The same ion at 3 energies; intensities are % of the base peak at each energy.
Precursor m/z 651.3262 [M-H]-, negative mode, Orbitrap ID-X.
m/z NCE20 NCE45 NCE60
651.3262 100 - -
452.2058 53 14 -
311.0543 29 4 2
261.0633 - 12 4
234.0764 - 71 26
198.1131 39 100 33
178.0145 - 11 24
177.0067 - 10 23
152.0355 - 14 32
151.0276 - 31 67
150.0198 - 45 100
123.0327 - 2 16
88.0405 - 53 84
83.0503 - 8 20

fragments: 452.2058 C26H30NO6-; 198.1131 C10H16NO3-; 123.0327 C6H5NO2-; 88.0405 C3H6NO2-; 83.0503 C5H7O-
formula: C36H48N2O9
class: Organic acids and derivatives > Carboxylic acids and derivatives
smiles: COC1C=CC=CC=CCC(OC(=O)C(C)NC(=O)C2CCCCC2)C(C)C(O)C(C)=CCCC2=C(O)C(=O)C=C(NC(=O)C1)C2=O
name: Hydroxymycotrienin A
